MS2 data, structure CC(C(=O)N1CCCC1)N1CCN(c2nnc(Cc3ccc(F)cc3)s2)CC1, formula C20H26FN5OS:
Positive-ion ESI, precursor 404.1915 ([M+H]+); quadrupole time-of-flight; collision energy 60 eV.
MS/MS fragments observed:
ProductMz:
236.0662,262.0820,109.0457,134.0408,96.0819,193.0239,94.0659,100.0226,140.0281,127.0336,70.0664
Int.:
100,74,69,28,10,7,5,4,3,3,2
ann:
C11H11FN3S+,C13H13FN3S+,C7H6F+,-,C6H10N+,C9H6FN2S+,-,-,C5H6N3S+,-,C4H8N+
CCS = 205.1
